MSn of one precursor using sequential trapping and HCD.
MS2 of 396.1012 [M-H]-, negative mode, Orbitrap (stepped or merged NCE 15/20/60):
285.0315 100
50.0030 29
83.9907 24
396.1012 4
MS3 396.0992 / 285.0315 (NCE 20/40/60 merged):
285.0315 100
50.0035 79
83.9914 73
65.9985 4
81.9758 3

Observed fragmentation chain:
C18H17F3N3O2S-, minus C6H9NO gives C12H8F3N2OS-
Q: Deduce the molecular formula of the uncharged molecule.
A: C18H18F3N3O2S
Q: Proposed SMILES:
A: O=C(NCc1cccc(C(F)(F)F)c1)c1csc(C(=O)NC2CCCC2)n1
Q: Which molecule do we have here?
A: N2-CYCLOPENTYL-N4-{[3-(TRIFLUOROMETHYL)PHENYL]METHYL}-1,3-THIAZOLE-2,4-DICARBOXAMIDE
